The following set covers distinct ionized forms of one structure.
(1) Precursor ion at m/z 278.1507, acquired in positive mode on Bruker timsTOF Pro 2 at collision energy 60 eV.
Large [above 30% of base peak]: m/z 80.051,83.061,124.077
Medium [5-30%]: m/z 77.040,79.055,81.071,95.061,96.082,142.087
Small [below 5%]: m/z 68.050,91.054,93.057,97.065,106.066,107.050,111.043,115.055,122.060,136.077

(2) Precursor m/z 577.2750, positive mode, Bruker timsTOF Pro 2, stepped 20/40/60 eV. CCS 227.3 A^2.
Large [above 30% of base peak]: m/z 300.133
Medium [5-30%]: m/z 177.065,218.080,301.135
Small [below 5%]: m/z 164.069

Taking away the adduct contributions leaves 277.1434 from 278.1507 as [M+H]+, 277.1429 from 577.2750 as [2M+Na]+.
{"formula": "C14H19N3O3", "fragments": "from the [M+H]+ precursor, 124.077 C7H10NO+, 83.061 C4H7N2+, 81.071 C6H9+, 80.051 C5H6N+, 79.055 C6H7+", "name": "7-[3-(4-methyl-1H-pyrazol-1-yl)propanoyl]-7-azabicyclo[2.2.1]heptane-2-carboxylic acid", "smiles": "Cc1cnn(CCC(=O)N2C3CCC2C(C(=O)O)C3)c1"}
